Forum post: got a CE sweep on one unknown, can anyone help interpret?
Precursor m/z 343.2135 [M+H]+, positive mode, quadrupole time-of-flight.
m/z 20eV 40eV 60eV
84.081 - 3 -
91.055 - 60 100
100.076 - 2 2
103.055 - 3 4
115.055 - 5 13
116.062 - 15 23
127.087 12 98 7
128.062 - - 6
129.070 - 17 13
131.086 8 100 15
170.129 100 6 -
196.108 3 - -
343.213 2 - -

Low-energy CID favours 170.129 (C8H16N3O+), whereas high-energy CID favours 91.055 (C7H7+).
1. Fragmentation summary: 170.129 C8H16N3O+; 131.086 C10H11+; 129.070 C10H9+; 127.087 C6H11N2O+; 116.062 C9H8+; 115.055 C9H7+; 91.055 C7H7+
2. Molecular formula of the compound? C19H26N4O2
3. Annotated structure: o1nc(C(C)(C)C)nc1C(C)NC(=O)NC1CC(c2ccccc2)C1
